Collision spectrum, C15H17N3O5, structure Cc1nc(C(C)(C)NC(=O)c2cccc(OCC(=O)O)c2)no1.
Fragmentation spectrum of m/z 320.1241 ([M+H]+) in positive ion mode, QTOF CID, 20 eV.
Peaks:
HIGH	179.034
MID	196.061,320.125,125.071
LOW	150.055,236.091
